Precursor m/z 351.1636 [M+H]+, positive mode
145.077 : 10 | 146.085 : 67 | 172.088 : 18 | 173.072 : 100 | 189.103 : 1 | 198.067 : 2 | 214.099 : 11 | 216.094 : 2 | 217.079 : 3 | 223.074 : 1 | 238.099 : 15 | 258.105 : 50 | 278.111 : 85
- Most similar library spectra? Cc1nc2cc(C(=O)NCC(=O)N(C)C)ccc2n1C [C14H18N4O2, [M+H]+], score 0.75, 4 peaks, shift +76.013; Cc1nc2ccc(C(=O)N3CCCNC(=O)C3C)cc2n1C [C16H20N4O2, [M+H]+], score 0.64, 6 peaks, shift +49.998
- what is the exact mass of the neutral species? 350.1554
- Possible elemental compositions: C12H23F5N4S (-0.1 ppm), C11H26Cl2F2N6 (-0.2 ppm), C17H20F2N4O2 (+2.5 ppm); 57 CHNOPSFCl formulas within 10 ppm
- Write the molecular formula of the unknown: C17H20F2N4O2
- Major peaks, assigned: 278.111 C14H14F2N3O+, 173.072 C7H10FN2O2+, 146.085 C6H11FN2O+, 145.077 C6H10FN2O+
- Compound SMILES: Cc1nc2cc(C(=O)NC3(C(=O)N(C)C)CC(F)(F)C3)ccc2n1C
- Instrument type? Bruker timsTOF Pro 2
- CE: 40 eV
- Collision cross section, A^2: 190.2
